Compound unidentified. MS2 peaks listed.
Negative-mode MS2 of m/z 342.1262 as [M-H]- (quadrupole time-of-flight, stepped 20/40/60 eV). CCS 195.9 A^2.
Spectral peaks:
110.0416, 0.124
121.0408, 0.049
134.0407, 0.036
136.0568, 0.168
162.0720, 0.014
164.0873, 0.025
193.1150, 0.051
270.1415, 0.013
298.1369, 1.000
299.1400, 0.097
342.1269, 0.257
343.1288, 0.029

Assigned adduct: [M-H]-. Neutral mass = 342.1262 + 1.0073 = 343.1335 Da.
59 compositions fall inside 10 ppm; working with C18H18FN3O3 (+0.7 ppm; RDBE 11).
Top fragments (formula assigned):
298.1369 C17H17FN3O-, loss of carbon dioxide (CO2)
193.1150 C11H14FN2-, loss of C7H3NO3
136.0568 C8H7FN-, loss of C10H10N2O3
121.0408 C6H5N2O-, loss of C12H12FNO2
110.0416 C6H5FN-, loss of C12H12N2O3
Observed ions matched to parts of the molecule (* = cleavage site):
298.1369 *c1ccc(C(=O)N2CCC(Nc3ccc(F)cc3)CC2)nc1
193.1150 *N1CCC(Nc2ccc(F)cc2)CC1
110.0416 *Nc1ccc(F)cc1
Which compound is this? 6-{4-[(4-fluorophenyl)amino]piperidine-1-carbonyl}pyridine-3-carboxylic acid, C18H18FN3O3, SMILES O=C(O)c1ccc(C(=O)N2CCC(Nc3ccc(F)cc3)CC2)nc1.
